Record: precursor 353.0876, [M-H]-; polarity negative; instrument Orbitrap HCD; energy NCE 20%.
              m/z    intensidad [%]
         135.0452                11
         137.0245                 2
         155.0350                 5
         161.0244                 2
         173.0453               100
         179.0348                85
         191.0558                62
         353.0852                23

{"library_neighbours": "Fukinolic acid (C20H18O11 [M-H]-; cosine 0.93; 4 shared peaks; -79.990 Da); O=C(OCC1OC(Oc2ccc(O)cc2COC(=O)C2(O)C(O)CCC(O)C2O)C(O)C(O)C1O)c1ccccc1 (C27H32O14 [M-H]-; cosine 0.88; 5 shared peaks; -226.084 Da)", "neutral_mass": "354.0951", "formula": "C16H18O9", "smiles": "OC1(C(=O)O)CC(O)C(OC(=O)C=Cc2ccc(O)c(O)c2)C(O)C1", "reported_from": "Prunus domestica, Morus alba and others"}
